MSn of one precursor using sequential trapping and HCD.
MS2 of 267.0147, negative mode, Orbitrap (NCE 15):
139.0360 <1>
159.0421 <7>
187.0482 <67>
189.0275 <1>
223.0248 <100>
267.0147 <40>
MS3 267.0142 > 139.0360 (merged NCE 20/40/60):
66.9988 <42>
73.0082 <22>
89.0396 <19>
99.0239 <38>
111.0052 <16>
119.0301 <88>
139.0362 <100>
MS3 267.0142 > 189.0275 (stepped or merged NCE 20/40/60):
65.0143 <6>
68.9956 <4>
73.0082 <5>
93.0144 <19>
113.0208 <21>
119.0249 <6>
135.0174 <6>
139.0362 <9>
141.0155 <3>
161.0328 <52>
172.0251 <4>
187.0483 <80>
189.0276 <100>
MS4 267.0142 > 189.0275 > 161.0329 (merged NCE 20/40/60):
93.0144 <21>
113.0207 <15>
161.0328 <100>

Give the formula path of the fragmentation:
C9H7ClF3N2O2- -(C2H3ClO)-> C7H4F3N2O- -(CO)-> C6H4F3N2-
Adduct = [M-H]-
Formula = C9H8ClF3N2O2
Smiles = O=C(O)Cn1nc(C(F)(F)F)c(Cl)c1C1CC1
